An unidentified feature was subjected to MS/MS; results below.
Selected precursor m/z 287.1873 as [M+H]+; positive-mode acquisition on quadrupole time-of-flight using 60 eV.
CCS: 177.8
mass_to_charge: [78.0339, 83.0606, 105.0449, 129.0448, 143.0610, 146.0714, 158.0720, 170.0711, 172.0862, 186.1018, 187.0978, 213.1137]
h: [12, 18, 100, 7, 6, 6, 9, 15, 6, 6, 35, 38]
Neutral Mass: 286.1794
Precursor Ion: C16H23N4O+
Fragments: 213.1137 C12H13N4+, 187.0978 C10H11N4+, 170.0711 C10H8N3+
Formula: C16H22N4O
Rdbe: 8
Groups: alcohol, aniline nitrogen, pyridine, pyrimidine
Smiles: Cc1cc(NC(CO)CC(C)C)nc(-c2ccncc2)n1
